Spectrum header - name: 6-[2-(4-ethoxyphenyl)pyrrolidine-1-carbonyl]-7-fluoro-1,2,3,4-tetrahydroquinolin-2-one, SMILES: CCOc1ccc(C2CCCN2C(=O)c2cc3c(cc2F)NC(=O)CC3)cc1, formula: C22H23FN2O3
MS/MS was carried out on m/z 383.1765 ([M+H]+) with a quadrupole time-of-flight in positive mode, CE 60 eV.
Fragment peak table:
peak_mz = np.array([192.046,164.052,150.036,147.081,136.057,135.049,122.041,109.046,107.050,91.055])
y = np.array([100,31,14,4,27,5,4,3,3,3])
